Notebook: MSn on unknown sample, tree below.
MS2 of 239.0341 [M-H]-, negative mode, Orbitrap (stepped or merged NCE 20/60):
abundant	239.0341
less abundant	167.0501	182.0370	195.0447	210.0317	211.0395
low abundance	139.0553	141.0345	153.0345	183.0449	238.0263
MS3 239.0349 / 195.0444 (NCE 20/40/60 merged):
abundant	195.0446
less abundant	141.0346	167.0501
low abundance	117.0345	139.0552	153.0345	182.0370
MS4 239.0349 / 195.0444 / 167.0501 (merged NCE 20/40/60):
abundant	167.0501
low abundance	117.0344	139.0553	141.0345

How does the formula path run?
C14H7O4-, minus CO2 gives C13H7O2-, minus CO gives C12H7O-
Top-ranked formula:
C14H8O4
What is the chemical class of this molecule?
Benzenoids > Anthracenes > Anthraquinones
Name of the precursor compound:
2,6-Dihydroxyanthraquinone
Top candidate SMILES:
O=C1c2ccc(O)cc2C(=O)c2ccc(O)cc21
